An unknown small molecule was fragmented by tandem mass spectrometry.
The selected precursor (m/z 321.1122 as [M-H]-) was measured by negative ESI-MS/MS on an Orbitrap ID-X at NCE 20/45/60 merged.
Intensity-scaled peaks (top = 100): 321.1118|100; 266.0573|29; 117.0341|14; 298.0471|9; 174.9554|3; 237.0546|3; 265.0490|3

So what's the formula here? C20H18O4. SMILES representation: CC(C)=CCc1cc2c(=O)cc(-c3ccc(O)cc3)oc2cc1O. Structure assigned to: Licoflavone A. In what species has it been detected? Glycyrrhiza uralensis, Glycyrrhiza inflata, Glycyrrhiza glabra and others.
